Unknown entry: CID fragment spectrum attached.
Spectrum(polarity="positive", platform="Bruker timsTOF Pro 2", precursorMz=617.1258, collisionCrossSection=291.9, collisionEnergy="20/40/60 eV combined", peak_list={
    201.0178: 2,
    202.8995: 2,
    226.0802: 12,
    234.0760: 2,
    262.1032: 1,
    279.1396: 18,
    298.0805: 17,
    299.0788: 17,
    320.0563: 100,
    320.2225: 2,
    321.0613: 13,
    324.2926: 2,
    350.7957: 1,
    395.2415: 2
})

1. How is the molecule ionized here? [2M+Na]+
2. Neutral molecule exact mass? 297.0684
3. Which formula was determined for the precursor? C28H22N10NaO2S2+
4. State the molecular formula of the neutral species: C14H11N5OS
5. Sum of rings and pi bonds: 12
6. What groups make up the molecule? amide, nitrile, benzene ring, imidazole, thiazole
7. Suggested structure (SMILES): CCn1c(NC(=O)c2cscn2)nc2cc(C#N)ccc21
